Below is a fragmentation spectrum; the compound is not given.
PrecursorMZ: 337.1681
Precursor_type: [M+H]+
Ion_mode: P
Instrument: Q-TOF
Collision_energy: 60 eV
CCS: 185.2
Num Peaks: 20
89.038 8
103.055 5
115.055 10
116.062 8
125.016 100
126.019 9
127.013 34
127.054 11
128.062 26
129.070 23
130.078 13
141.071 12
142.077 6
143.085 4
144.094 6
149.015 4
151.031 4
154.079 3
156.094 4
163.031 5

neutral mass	336.1605
diagnostic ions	125.016 = chlorobenzyl
formula	C18H25ClN2O2
smiles	CC(NCC1(c2cccc(Cl)c2)CCOCC1)C(=O)NC1CC1
